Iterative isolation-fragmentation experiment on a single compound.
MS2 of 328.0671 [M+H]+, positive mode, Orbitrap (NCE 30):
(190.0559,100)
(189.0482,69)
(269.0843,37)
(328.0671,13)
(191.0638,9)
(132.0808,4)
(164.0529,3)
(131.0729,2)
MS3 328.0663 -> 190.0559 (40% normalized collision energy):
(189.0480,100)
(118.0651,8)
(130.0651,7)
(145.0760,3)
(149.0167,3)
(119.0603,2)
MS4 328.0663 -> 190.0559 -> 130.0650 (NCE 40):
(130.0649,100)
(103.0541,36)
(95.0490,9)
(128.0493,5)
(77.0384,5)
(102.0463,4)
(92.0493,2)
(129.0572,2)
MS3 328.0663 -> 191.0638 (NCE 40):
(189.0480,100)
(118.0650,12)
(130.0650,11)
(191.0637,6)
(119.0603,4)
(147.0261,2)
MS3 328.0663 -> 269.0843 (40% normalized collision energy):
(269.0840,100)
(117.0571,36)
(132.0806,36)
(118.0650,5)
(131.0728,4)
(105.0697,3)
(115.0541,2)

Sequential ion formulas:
C17H15ClN3S+ -(C7H5ClN)-> C10H10N2S+
C17H15ClN3S+ -(C7H4ClN)-> C10H11N2S+
C17H15ClN3S+ -(CHNS)-> C16H14ClN2+
Composition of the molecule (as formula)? C17H14ClN3S. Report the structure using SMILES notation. c1ccc(Cl)c(C=NN=c2scc(C)n2-c2ccccc2)c1.
